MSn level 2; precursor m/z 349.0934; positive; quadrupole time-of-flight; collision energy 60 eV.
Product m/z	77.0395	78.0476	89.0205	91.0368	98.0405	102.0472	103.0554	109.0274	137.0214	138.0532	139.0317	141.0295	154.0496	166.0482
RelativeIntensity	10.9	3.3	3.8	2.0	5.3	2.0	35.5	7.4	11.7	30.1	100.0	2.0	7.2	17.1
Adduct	[M+H]+
Formula	C15H16ClF3N2O2
Smiles	Cc1cccc(CC(=O)N2CC(C(N)=O)C(C(F)(F)F)C2)c1Cl
